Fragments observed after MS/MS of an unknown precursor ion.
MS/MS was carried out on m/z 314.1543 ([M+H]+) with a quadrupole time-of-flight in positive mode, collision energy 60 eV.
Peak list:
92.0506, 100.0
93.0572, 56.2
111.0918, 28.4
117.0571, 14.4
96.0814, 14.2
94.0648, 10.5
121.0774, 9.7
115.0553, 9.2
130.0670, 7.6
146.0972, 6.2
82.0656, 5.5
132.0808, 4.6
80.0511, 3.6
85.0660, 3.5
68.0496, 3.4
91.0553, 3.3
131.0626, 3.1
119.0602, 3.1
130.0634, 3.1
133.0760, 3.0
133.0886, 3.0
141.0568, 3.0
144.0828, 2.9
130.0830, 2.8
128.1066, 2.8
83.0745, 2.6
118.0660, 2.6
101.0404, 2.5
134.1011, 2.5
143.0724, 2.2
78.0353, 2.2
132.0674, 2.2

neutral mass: 313.1460
precursor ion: C14H24N3O3S+
fragments: 117.0571 C8H7N+; 111.0918 C6H11N2+; 96.0814 C6H10N+; 93.0572 C6H7N+; 92.0506 C6H6N+
formula: C14H23N3O3S
rdbe: 5
groups: methoxy; tertiary amine; sulfonamide; pyridine; piperidine
smiles: COCCS(=O)(=O)NC1CCN(Cc2ccccn2)CC1
name: 2-methoxy-N-{1-[(pyridin-2-yl)methyl]piperidin-4-yl}ethane-1-sulfonamide
